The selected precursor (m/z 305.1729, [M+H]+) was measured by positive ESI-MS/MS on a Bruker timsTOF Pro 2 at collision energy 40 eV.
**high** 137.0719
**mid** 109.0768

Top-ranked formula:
C14H20N6O2
What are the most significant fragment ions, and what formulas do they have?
137.0719 C7H9N2O+; 109.0768 C6H9N2+
Identified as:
3-ethyl-1-methyl-N-{[(2R,5S)-5-(1H-1,2,4-triazol-5-yl)oxolan-2-yl]methyl}-1H-pyrazole-4-carboxamide
Structure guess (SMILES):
CCc1nn(C)cc1C(=O)NCC1CCC(c2ncn[nH]2)O1
